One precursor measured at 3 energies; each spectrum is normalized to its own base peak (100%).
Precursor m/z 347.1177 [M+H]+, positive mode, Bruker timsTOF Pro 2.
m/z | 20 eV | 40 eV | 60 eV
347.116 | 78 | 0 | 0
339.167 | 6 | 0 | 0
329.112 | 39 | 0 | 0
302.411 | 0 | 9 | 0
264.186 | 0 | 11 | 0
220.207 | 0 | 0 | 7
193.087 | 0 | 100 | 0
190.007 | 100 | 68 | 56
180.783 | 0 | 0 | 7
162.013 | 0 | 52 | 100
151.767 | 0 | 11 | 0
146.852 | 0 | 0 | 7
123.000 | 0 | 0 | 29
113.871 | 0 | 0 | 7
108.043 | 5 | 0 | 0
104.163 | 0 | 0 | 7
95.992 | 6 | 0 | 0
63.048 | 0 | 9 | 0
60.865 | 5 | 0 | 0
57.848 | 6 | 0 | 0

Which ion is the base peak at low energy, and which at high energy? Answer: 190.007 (C8H4N3OS+) and 162.013 (C7H4N3S+), respectively.
{"fragments": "190.007 C8H4N3OS+, 162.013 C7H4N3S+, 123.000 C5H3N2S+", "formula": "C16H18N4O3S", "smiles": "O=C(O)CCC1CCCN(C(=O)c2csc(-c3ncccn3)n2)C1"}
